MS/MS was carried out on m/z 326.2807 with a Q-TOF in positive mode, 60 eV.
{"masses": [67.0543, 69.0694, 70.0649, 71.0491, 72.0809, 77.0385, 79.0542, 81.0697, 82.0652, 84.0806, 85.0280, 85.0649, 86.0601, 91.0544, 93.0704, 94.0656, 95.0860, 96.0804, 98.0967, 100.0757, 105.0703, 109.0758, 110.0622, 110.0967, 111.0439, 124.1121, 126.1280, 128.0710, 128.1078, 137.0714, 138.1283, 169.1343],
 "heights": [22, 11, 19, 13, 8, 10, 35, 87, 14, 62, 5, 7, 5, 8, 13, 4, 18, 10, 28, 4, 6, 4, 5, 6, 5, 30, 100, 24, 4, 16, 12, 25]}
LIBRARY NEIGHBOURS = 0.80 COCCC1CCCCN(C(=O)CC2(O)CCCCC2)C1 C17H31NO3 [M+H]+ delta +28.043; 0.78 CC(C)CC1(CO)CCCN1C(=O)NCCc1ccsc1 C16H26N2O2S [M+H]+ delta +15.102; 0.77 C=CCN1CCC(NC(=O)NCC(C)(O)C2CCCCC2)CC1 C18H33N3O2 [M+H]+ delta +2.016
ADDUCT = [M+H]+
NEUTRAL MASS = 325.2729
FORMULA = C18H35N3O2
SMILES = C(C)CN1CCC(NC(=O)N2CCCC2(CO)CC(C)C)CC1
NAME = 2-(hydroxymethyl)-2-(2-methylpropyl)-N-(1-propylpiperidin-4-yl)pyrrolidine-1-carboxamide
